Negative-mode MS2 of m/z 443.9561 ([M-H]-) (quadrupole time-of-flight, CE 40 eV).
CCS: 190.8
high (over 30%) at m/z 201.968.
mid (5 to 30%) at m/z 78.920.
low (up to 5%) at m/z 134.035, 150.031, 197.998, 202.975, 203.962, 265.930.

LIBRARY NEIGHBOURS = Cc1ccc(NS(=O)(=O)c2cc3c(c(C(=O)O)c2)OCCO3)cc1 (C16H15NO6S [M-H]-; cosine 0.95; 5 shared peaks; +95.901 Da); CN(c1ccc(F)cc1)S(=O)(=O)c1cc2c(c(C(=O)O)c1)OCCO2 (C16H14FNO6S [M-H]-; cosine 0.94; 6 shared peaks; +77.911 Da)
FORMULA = C16H13BrFNO6S
FRAGMENTS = 201.968 C7H6BrFN-; 78.920 Br-
DIAGNOSTIC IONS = 78.920 = bromide
SMILES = CN(c1ccc(Br)cc1F)S(=O)(=O)c1cc2c(c(C(=O)O)c1)OCCO2
